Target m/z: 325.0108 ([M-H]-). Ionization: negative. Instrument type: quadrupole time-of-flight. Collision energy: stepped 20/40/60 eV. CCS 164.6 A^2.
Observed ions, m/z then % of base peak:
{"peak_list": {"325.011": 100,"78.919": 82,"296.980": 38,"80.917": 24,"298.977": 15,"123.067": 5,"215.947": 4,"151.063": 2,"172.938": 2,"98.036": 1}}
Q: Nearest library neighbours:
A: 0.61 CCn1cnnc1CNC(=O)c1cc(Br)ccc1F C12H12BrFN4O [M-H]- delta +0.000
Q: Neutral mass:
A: 326.0179
Q: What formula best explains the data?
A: C12H12BrFN4O
Q: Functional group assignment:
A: amide, benzene ring, aryl fluoride, aryl bromide
Q: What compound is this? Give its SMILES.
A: CCn1cnnc1CNC(=O)c1cc(F)cc(Br)c1
Q: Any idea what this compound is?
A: 3-bromo-N-[(4-ethyl-4H-1,2,4-triazol-3-yl)methyl]-5-fluorobenzamide
